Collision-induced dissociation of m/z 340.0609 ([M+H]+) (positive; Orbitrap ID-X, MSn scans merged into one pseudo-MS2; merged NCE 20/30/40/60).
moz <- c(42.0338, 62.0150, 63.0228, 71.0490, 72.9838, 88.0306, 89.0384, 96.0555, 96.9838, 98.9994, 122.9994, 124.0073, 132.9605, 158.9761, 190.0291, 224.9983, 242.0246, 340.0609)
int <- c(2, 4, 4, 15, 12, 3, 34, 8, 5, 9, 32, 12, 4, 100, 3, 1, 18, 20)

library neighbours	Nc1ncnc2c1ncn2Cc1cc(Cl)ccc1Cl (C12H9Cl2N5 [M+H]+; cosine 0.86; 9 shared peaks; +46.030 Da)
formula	C15H15Cl2N3O2
precursor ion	C15H16Cl2N3O2+
fragments	158.9761 C7H5Cl2+; 122.9994 C7H4Cl+; 89.0384 C7H5+
rdbe	9
smiles	O=C(Nc1cnn(Cc2ccc(Cl)c(Cl)c2)c1)C1CCCO1
